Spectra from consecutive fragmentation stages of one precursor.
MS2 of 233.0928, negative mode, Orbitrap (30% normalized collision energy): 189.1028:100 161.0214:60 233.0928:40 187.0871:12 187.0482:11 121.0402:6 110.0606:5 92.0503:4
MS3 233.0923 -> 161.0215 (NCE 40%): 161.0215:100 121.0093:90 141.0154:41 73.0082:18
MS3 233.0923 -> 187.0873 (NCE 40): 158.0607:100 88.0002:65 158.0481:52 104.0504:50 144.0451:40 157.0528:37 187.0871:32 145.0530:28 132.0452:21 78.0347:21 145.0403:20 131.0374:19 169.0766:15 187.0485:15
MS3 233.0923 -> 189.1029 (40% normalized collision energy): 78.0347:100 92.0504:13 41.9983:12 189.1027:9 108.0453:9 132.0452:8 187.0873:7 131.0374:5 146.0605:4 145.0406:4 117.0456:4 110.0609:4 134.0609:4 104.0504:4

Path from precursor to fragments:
C12H13N2O3- -(CH2O2)-> C11H11N2O-
C12H13N2O3- -(CO2)-> C11H13N2O-
Determine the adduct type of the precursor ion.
[M-H]-
Molecular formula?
C12H14N2O3
Resolved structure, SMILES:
O=C(O)C1CCN(C(=O)c2cccnc2)CC1
